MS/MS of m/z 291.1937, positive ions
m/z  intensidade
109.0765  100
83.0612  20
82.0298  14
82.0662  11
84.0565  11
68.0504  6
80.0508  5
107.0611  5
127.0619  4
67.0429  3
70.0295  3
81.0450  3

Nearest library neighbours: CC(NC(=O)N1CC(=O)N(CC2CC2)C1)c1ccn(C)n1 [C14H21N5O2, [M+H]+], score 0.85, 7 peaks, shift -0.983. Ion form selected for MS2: [M+H]+. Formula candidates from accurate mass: C11H23FN6O2 (-0.8 ppm), C12H27N4O2P (-2.5 ppm), C14H22N6O (+3.2 ppm), C9H22F4N6 (+7.6 ppm); 12 CHNOPSFCl formulas within 10 ppm. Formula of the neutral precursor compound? C14H22N6O. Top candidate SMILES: n1cc(C(=O)NC(C)c2cn(C(C)(C)C)nc2C)n(C)n1. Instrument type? Bruker timsTOF Pro 2. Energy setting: 60 eV. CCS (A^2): 176.4.
